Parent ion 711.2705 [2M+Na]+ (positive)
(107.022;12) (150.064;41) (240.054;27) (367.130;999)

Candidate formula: C16H17FN6O2. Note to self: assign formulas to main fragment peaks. 150.064 C5H9N3NaO+. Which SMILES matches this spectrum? Cc1nc(CN(C)C(=O)Nc2cc(C)n(-c3cccc(F)c3)n2)no1. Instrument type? Bruker timsTOF Pro 2. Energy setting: 40 eV. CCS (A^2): 253.7.
